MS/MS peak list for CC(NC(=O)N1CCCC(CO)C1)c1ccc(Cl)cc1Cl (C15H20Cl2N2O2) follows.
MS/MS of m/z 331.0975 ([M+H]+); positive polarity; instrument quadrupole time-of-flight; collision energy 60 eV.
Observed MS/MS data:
dominant (> 30 %)	101.040 / 102.047 / 137.016 / 172.993
intermediate (5–30 %)	98.097 / 116.108
Ion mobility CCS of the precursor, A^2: 174.2
